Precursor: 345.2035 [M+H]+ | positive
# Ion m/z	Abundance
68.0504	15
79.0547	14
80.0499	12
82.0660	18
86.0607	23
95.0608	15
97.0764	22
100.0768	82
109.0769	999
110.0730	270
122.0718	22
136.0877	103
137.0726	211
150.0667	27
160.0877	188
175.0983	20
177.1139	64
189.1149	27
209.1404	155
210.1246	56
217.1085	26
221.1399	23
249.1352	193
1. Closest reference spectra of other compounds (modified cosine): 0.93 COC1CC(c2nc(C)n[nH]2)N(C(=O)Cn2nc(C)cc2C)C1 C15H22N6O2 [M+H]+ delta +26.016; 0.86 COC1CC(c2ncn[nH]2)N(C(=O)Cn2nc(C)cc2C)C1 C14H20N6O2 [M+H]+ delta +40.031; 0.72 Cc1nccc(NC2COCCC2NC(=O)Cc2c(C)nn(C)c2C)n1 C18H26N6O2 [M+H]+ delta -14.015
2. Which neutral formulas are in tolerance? C17H24N6O2 (+0.4 ppm), C22H26F2O (+3.1 ppm), C15H23F3N6 (+7.5 ppm), C17H29FN2O2S (+8.3 ppm); 36 CHNOPSFCl formulas within 10 ppm
3. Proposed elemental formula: C17H24N6O2
4. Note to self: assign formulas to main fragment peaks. 249.1352 C12H17N4O2+, 209.1404 C10H17N4O+, 160.0877 C9H10N3+, 137.0726 C7H9N2O+, 136.0877 C7H10N3+, 110.0730 C5H8N3+, 109.0769 C6H9N2+, 100.0768 C5H10NO+
5. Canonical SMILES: c1(C)cc(C)n(CC(=O)N2CC(OC)CC2c2nc(C3CC3)n[nH]2)n1
6. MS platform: Bruker timsTOF Pro 2
7. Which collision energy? 40 eV
8. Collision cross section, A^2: 184.6
